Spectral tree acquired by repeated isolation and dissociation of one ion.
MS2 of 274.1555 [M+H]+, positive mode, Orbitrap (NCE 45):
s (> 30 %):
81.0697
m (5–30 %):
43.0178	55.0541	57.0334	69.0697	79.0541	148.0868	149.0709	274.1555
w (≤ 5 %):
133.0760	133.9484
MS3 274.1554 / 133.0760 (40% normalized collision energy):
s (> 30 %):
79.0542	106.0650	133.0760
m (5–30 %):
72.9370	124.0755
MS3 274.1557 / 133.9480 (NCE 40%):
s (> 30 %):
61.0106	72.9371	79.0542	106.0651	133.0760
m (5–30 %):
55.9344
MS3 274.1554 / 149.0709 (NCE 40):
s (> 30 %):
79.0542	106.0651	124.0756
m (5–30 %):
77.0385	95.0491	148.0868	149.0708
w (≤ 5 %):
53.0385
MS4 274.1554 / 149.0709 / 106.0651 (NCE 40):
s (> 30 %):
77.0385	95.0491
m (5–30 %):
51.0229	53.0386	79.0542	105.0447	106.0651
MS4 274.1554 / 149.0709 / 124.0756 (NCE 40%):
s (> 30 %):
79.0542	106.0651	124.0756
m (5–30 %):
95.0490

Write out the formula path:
C15H20N3O2+, minus C7H11NO2 gives C8H9N2+
C15H20N3O2+, minus C7H11NO gives C8H9N2O+, minus CHNO gives C7H8N+
Which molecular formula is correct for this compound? C15H19N3O2
Connectivity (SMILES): Cc1cc(C)nc(-c2noc(C3CCCOCC3)n2)c1
